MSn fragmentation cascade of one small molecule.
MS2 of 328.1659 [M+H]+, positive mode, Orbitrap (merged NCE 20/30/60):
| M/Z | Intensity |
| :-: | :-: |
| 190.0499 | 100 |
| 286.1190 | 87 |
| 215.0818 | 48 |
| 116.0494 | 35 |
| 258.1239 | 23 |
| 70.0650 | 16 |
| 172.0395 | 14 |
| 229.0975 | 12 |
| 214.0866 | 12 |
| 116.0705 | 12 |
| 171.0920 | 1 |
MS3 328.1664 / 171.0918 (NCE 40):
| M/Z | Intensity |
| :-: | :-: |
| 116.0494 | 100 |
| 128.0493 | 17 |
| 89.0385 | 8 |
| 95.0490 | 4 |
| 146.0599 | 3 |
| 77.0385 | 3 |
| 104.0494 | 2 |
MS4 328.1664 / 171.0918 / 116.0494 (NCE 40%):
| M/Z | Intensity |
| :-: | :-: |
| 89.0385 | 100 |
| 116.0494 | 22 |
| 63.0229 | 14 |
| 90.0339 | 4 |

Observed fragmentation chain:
C18H22N3O3+, minus C7H11NO3 gives C11H11N2+, minus C3H5N gives C8H6N+
formula: C18H21N3O3
smiles: CCCOc1nc2ccccc2cc1C(=O)N1CCCNC(=O)C1
